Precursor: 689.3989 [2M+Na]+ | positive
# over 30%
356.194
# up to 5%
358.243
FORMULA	C18H27N3O3
PRECURSOR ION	C36H54N6NaO6+
FRAGMENTS	356.194 C18H27N3NaO3+
RDBE	7
INSTRUMENT	Bruker timsTOF Pro 2
COLLISION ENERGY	40 eV
CCS	263.1
